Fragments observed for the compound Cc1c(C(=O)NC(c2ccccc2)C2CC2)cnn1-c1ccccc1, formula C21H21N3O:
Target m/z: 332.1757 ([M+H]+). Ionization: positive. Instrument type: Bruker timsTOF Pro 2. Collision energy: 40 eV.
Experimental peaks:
mass=131.0863, height=100; mass=91.0551, height=74; mass=185.0718, height=41; mass=118.0658, height=37; mass=202.0982, height=33; mass=159.0925, height=27; mass=129.0708, height=20; mass=116.0627, height=20; mass=158.0848, height=8; mass=115.0551, height=7; mass=103.0550, height=4; mass=77.0392, height=4; mass=332.1768, height=3; mass=157.0767, height=3; mass=184.0875, height=2; mass=128.0627, height=2
